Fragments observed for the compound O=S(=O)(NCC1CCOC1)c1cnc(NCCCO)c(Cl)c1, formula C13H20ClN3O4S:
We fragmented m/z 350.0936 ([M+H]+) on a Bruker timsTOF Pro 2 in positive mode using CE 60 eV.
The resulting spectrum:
picco 76.0186: 15 "C5H2N+"
picco 103.0291: 27 "C6H3N2+"
picco 105.0452: 11 "C6H5N2+"
picco 111.9953: 83 "C5H3ClN+"
picco 114.0107: 12 "C5H5ClN+"
picco 127.0064: 14
picco 131.0611: 14 "C8H7N2+"
picco 139.0065: 100
picco 140.0138: 78
picco 141.0218: 32
picco 157.0169: 19
picco 167.0379: 66
picco 176.0951: 21
picco 212.0714: 12
picco 219.9949: 36 "C6H7ClN3O2S+"
picco 220.9790: 19
Collision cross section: 181.7
